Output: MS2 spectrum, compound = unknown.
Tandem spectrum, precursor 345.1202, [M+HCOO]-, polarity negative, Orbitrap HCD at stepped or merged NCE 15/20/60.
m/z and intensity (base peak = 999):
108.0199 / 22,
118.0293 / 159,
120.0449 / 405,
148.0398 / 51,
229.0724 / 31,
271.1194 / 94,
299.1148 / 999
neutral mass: 300.1222
precursor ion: C16H17N4O5-
fragments: 299.1148 C15H15N4O3-, 271.1194 C14H15N4O2-, 229.0724 C11H9N4O2-, 148.0398 C8H6NO2-, 120.0449 C7H6NO-, 118.0293 C7H4NO-
neutral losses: CH2O2 (formic acid from the adduct) to 299.1148
formula: C15H16N4O3
rdbe: 10
groups: amide; lactam; benzene ring; pyrazole
smiles: CC(C)n1cc(NC(=O)c2ccc3c(c2)NC(=O)CO3)cn1
